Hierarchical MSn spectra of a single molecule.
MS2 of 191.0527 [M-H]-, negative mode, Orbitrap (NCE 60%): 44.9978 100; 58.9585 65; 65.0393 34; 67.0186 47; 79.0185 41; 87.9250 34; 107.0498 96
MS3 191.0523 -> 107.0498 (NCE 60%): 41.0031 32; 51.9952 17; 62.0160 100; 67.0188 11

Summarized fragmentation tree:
C8H9F2O3- -(CH2F2O2)-> C7H7O-
Formula: C8H10F2O3
Assigned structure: CC1(C(=O)O)CCOC12CC2(F)F
